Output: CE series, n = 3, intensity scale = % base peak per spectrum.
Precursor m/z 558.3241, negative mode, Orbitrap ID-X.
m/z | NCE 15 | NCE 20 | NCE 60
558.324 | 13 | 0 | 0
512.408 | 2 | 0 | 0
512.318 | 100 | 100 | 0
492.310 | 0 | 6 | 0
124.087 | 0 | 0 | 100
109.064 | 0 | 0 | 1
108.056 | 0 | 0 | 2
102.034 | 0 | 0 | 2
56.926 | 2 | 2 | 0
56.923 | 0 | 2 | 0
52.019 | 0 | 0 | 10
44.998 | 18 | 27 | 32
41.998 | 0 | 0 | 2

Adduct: [M+HCOO]-
Fragments: 512.318 C29H40F2N5O-
Formula: C29H41F2N5O
Smiles: Cc1nnc(C(C)C)n1C1CC2CCC(C1)N2CCC(NC(=O)C1CCC(F)(F)CC1)c1ccccc1
Name: Maraviroc
